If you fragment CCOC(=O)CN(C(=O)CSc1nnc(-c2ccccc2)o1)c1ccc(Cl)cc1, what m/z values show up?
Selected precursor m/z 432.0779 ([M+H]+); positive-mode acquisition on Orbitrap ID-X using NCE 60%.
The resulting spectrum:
strong (>30%): 105.033 103.054
medium (5-30%): 140.026 [C7H7ClN+] 95.049 159.055
weak (<5%): 145.040 [C8H5N2O+] 152.026 [C8H7ClN+] 138.010 [C7H5ClN+]
